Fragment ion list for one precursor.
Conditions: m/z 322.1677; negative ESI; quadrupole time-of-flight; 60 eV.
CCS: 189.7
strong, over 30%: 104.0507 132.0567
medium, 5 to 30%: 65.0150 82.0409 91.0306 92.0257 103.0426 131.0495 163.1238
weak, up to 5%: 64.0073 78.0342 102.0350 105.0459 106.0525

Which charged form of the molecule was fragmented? [M-H-H2O]-
So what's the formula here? C18H23N5O2
Report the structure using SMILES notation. O=C(Nc1cnn(CC2CCCO2)c1)c1cccnc1N1CCCC1
